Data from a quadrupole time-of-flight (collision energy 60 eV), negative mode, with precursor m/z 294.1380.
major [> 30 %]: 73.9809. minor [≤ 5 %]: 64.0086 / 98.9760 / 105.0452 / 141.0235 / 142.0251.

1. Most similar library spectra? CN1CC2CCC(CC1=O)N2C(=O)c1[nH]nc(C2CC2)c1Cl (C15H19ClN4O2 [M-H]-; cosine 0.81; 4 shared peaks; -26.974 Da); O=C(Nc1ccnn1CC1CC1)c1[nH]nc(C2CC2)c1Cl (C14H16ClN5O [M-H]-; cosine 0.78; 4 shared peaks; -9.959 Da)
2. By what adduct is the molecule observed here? [M-H]-
3. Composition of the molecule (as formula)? C15H22ClN3O
4. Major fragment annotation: 105.0452 C6H5N2-
5. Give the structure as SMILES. O=C(NC1CCCCCCC1)c1[nH]nc(C2CC2)c1Cl
